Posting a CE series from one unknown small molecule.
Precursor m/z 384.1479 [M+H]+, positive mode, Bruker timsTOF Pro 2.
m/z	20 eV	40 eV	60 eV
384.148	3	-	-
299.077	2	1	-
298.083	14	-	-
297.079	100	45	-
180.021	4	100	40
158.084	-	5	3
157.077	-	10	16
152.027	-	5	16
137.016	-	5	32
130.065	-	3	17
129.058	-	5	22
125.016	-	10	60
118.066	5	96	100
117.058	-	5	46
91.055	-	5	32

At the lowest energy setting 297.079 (C17H14ClN2O+) is the base peak; at the highest, 118.066 (C8H8N+) is.
Label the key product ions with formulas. 297.079 C17H14ClN2O+; 180.021 C9H7ClNO+; 157.077 C10H9N2+; 152.027 C8H7ClN+; 130.065 C9H8N+; 129.058 C9H7N+; 125.016 C7H6Cl+; 118.066 C8H8N+. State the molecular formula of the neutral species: C21H22ClN3O2. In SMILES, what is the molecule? o1c(-c2ccc(Cl)cc2)cnc1CNc1ccccc1CN1CCOCC1.
